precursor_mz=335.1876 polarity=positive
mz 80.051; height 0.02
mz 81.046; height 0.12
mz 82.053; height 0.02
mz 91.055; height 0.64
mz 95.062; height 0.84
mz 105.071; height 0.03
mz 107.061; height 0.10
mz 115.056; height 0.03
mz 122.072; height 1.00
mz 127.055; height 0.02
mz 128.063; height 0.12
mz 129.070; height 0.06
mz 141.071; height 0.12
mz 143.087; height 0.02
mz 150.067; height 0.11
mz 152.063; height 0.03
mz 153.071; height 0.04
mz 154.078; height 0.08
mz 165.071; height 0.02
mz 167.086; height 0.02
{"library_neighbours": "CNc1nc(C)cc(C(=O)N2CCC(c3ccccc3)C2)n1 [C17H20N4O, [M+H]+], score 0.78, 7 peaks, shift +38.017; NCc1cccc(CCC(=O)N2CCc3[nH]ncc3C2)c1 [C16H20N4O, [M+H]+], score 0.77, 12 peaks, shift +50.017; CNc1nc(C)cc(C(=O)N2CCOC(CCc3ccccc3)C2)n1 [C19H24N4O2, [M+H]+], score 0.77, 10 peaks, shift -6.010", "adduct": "[M+H]+", "formula": "C20H22N4O", "rdbe": "12", "smiles": "Cc1nccc(CNC(=O)N2C3C=C(c4ccccc4)CC2CC3)n1", "instrument": "Bruker timsTOF Pro 2", "collision_energy": "60 eV", "ccs": "188.9"}
